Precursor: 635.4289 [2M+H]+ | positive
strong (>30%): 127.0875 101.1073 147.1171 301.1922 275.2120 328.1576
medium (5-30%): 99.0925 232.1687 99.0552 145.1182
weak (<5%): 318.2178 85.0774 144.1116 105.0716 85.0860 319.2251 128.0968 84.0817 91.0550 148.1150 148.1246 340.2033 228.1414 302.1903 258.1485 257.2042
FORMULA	C18H27N3O2
DIAGNOSTIC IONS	91.0550 = benzyl/tropylium
SMILES	CCCCc1ccc(CC(=O)N2CCCN(C(N)=O)CC2)cc1
NAME	4-[2-(4-butylphenyl)acetyl]-1,4-diazepane-1-carboxamide
INSTRUMENT	Bruker timsTOF Pro 2
COLLISION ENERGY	60 eV
CCS	247.4
